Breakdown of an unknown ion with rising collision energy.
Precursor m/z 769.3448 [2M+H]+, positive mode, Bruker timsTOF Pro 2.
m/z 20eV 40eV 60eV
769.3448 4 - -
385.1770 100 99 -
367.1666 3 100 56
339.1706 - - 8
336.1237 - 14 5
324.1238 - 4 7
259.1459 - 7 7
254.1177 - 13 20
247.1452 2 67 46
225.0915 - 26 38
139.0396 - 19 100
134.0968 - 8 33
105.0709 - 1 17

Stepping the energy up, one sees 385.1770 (C21H25N2O5+) lose its lead to 139.0396 (C7H7O3+).
Major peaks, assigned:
385.1770 C21H25N2O5+, 367.1666 C21H23N2O4+, 336.1237 C20H18NO4+, 247.1452 C14H19N2O2+, 139.0396 C7H7O3+, 134.0968 C9H12N+, 105.0709 C8H9+
Which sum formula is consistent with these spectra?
C21H24N2O5
Compound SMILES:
Cc1oc(CN(C)C(=O)C2CC(=O)N(CCc3ccccc3)C2)cc1C(=O)O
